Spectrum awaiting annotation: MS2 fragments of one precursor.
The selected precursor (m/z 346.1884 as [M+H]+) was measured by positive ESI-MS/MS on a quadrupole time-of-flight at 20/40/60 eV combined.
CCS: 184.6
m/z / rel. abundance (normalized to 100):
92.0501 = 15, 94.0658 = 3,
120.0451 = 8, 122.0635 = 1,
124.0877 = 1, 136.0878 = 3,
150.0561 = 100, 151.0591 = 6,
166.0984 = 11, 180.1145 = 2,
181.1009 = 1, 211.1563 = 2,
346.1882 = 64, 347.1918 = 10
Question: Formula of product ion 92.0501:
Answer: C6H6N+
Question: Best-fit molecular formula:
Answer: C17H23N5O3
Question: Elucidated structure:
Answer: COc1nc(C)ccc1C(=O)N(C)CC1OCCC1c1nc(C)n[nH]1
